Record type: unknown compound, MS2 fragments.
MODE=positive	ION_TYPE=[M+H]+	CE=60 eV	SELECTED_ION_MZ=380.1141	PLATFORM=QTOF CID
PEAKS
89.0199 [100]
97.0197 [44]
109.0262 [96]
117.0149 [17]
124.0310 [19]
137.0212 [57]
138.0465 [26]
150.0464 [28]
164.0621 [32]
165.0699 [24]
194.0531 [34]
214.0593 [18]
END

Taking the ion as [M+H]+, the neutral mass is 380.1141 - 1.0073 = 379.1068 Da.
Of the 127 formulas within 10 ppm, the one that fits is C17H13F4N5O (+3.2 ppm, RDBE 12).
Major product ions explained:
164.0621 C8H7FN3+, loss of C9H7F3N2O
150.0464 C7H5FN3+, loss of C10H9F3N2O
109.0262 C4H4F3+, loss of C13H10FN5O
97.0197 C4H2FN2+, loss of C13H12F3N3O
89.0199 C4H3F2+, loss of C13H11F2N5O
What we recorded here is 2-fluoro-5-[3-(3-phenyl-1,2,4-oxadiazol-5-yl)-3-(trifluoromethyl)pyrrolidin-1-yl]pyrazine, with formula C17H13F4N5O and SMILES FC(F)(F)C1(c2nc(-c3ccccc3)no2)CCN(c2cnc(F)cn2)C1.
